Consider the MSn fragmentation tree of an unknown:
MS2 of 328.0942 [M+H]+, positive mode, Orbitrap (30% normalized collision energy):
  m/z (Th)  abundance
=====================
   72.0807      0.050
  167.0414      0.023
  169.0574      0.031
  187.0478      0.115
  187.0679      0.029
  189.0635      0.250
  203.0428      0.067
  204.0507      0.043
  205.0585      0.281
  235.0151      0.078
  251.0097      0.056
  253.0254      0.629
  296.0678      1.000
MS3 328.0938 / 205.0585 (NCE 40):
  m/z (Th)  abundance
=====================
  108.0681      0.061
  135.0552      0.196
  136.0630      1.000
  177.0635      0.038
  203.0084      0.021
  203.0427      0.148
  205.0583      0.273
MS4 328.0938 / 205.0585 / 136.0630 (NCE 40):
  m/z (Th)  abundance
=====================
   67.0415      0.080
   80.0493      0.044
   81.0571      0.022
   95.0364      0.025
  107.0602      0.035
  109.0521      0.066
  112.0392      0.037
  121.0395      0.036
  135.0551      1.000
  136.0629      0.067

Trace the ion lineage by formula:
C11H17F3N3O3S+, minus C3H9NO2S gives C8H8F3N2O+
Formula	C11H16F3N3O3S
Smiles	CCNS(=O)(=O)c1ccc(C(F)(F)F)nc1NCCOC
